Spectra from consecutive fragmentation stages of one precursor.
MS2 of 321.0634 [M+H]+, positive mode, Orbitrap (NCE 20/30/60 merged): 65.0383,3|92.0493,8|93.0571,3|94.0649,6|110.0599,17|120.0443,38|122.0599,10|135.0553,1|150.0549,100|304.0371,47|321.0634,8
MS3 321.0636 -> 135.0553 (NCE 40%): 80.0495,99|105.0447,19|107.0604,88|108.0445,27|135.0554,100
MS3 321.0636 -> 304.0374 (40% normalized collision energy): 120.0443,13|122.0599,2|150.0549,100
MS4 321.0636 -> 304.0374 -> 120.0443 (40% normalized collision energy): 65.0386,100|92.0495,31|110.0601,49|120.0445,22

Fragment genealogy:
C15H14ClN2O4+ -(H3N)-> C15H11ClNO4+ -(C8H5ClO3)-> C7H6NO+
Which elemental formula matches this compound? C15H13ClN2O4
Translate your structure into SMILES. COC(=O)c1cccnc1COc1ccc(Cl)cc1C(N)=O
